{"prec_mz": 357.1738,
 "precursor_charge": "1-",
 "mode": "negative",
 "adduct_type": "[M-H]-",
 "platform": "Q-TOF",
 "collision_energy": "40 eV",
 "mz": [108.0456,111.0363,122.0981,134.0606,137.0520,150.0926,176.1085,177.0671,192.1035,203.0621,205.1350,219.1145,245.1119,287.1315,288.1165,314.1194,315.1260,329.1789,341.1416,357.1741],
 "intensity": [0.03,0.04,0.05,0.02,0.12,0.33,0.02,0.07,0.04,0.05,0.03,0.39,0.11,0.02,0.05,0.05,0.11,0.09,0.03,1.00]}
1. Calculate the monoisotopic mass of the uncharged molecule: 358.1805
2. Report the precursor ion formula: C19H22FN4O2-
3. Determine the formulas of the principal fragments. 219.1145 C12H15N2O2-; 150.0926 C9H12NO-; 137.0520 C7H6FN2-
4. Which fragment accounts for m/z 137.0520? C7H6FN2-
5. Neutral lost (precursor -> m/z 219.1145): C7H7FN2
6. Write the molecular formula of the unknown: C19H23FN4O2
7. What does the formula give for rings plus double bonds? 10
8. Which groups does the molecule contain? amide; phenol; aniline nitrogen; pyridine; piperazine; aryl fluoride
9. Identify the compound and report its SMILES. CC(C)Cc1cc(C(=O)N2CCN(c3ccc(F)cn3)CC2)cc(O)n1
